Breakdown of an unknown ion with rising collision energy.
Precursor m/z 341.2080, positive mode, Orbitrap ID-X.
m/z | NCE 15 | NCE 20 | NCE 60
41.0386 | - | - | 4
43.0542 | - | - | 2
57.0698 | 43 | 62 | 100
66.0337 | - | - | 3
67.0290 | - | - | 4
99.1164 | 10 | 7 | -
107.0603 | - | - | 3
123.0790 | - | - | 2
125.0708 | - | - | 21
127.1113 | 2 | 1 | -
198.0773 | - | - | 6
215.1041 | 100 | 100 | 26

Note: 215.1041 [C10H11N6+] is the top peak at low CE, replaced by 57.0698 [C4H9+] once the energy is high.
{"adduct": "[M+H]+", "fragments": "215.1041 C10H11N6+; 99.1164 C7H15+; 57.0698 C4H9+", "formula": "C18H24N6O", "smiles": "c1(C)cc(C)nc(-n2ncc(C#N)c2NC(=O)C(CCC)CCC)n1"}
